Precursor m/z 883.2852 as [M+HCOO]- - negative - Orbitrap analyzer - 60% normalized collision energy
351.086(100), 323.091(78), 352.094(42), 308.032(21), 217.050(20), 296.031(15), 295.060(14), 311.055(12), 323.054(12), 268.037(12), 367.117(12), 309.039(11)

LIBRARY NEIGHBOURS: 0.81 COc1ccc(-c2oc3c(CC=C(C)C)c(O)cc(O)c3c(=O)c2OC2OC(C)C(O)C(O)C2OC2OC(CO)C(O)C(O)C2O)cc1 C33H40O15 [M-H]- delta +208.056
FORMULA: C39H50O20
FRAGMENTS: 367.117 C21H19O6-
CLASS: Flavonoids / Flavonoid glycosides
GROUPS: phenol; alcohol; methoxy; glycoside; benzene ring; prenyl
SMILES: C1(CO)OC(OC2C(Oc3c(-c4ccc(OC)cc4)oc4c(CC=C(C)C)c(OC5OC(CO)C(O)C(O)C5O)cc(O)c4c3=O)OC(C)C(O)C2O)C(O)C(O)C1O
NAME: Epimedin A
REPORTED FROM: Vancouveria hexandra, Epimedium sagittatum, among others
